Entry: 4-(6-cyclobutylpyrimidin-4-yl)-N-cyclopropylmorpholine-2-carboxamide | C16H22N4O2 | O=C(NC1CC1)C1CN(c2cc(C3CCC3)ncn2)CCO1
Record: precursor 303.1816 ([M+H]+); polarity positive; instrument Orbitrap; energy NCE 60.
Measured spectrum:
strong (>30%): 148.0867 [C8H10N3+] 162.1025 [C9H12N3+] 190.0973 [C10H12N3O+] 275.1503 [C14H19N4O2+]
medium (5-30%): 121.0759 [C7H9N2+] 134.0712 [C7H8N3+] 135.0789 [C7H9N3+]
weak (<5%): 68.0493 [C4H6N+] 79.0415 [C5H5N+] 94.0650 [C6H8N+] 107.0603 [C6H7N2+] 123.0550 [C6H7N2O+] 146.0711 [C8H8N3+] 147.0551 [C8H7N2O+] 160.0868 [C9H10N3+] 161.0945 [C9H11N3+] 162.0660 [C8H8N3O+] 163.1102 [C9H13N3+] 178.0975 [C9H12N3O+] 218.0921 [C11H12N3O2+]
